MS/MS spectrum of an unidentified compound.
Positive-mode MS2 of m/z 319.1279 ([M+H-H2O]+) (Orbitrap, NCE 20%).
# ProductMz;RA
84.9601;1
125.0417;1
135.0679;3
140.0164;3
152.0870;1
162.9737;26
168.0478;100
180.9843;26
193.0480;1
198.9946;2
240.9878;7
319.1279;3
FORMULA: C17H21FN2O2S
SMILES: CC(O)(CNCc1cnc(C2CCCO2)s1)c1ccc(F)cc1
